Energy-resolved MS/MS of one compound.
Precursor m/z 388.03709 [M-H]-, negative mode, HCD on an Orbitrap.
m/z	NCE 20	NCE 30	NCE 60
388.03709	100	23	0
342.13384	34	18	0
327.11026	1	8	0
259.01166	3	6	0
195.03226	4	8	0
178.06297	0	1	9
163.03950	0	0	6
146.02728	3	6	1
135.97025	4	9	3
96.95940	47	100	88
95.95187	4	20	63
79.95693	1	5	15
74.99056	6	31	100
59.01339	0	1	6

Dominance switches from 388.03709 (C11H18NO10S2-) to 74.99056 (C2H3OS-) across the collision energy range.
fragments	96.95940 HO4S-, 95.95187 O4S-, 79.95693 O3S-, 74.99056 C2H3OS-
formula	C11H19NO10S2
class	Organic oxygen compounds / Organooxygen compounds
smiles	C=CC(O)CC(=NOS(=O)(=O)O)SC1OC(CO)C(O)C(O)C1O
name	Progoitrin
reported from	Brassica napus, Brassica oleracea, Brassica rapa, Raphanus sativus, among others
